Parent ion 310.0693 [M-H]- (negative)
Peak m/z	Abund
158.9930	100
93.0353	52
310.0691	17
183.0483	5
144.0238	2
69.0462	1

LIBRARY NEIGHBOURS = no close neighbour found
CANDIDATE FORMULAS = C13H17N3O2S2 (+1.1 ppm), C10H13ClF3N5O (+1.6 ppm), C10H16ClF2N5S (-5.5 ppm); 61 CHNOPSFCl formulas within 10 ppm
FORMULA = C13H17N3O2S2
GROUPS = alcohol, thioether, benzene ring
SMILES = c1(NCC)nnc(SCC(O)COc2ccccc2)s1
NAME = 1-{[5-(ethylamino)-1,3,4-thiadiazol-2-yl]sulfanyl}-3-phenoxypropan-2-ol
INSTRUMENT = Bruker timsTOF Pro 2
COLLISION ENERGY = stepped 20/40/60 eV
CCS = 174.2
